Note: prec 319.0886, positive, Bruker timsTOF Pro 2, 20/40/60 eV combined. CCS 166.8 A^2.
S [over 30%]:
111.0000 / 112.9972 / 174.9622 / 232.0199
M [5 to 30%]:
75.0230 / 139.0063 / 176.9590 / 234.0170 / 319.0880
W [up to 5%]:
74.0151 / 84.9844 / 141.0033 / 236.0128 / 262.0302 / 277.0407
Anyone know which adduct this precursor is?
[M+H]+
Neutral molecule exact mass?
318.0805
Parent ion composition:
C13H20ClN2O3S+
Which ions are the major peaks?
232.0199 C9H11ClNO2S+; 174.9622 C6H4ClO2S+; 111.0000 C6H4Cl+
Ion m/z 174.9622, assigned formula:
C6H4ClO2S+
Which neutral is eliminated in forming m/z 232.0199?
C4H9NO
Which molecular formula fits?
C13H19ClN2O3S
How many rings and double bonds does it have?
5
Functional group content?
amide, sulfonamide, benzene ring, aryl chloride
Report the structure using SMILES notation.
CCN(CC(=O)NC(C)C)S(=O)(=O)c1ccccc1Cl
